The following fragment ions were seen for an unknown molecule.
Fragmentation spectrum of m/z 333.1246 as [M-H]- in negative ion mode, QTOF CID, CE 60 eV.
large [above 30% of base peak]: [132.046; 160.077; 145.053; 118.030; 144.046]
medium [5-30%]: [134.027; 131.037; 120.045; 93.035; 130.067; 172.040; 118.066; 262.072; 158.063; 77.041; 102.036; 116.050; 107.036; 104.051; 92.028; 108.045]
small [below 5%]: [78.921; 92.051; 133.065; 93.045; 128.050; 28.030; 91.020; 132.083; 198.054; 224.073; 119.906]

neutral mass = 334.1317
precursor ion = C20H17N2O3-
fragments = 160.077 C10H10NO-, 145.053 C9H7NO-, 144.046 C9H6NO-, 134.027 C7H4NO2-, 132.046 C8H6NO-, 131.037 C8H5NO-, 120.045 C7H6NO-, 118.030 C7H4NO-
formula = C20H18N2O3
rdbe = 13
groups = amide; lactam; benzene ring
smiles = O=C1Cc2ccc(CC(=O)N3CC4(CC4)Oc4ccccc43)cc2N1
